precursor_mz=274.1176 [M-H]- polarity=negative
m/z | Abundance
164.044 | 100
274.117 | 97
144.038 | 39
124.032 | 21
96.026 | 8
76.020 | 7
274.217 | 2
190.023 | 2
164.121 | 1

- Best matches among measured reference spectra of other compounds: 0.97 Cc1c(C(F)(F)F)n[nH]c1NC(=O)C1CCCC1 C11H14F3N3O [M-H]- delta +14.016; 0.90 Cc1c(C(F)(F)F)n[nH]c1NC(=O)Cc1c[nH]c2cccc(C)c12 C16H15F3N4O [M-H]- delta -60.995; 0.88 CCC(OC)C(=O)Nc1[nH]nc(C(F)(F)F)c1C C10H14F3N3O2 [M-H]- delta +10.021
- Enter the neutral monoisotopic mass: 275.1245
- Formulas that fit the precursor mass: C12H16F3N3O (+1.2 ppm), C10H21N5S2 (+3.8 ppm), C7H19F2N5O2S (+7.7 ppm); 16 CHNOPSFCl formulas within 10 ppm
- What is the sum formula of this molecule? C12H16F3N3O
- Fragmentation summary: 164.044 C5H5F3N3-, 144.038 C5H4F2N3-, 124.032 C5H3FN3-
- Proposed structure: C(C(=O)Nc1[nH]nc(C(F)(F)F)c1C)C(C)C1CC1
- Identity: 3-cyclopropyl-N-[4-methyl-3-(trifluoromethyl)-1H-pyrazol-5-yl]butanamide
- Instrument: Bruker timsTOF Pro 2
- Which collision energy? stepped 20/40/60 eV
- CCS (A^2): 161.0
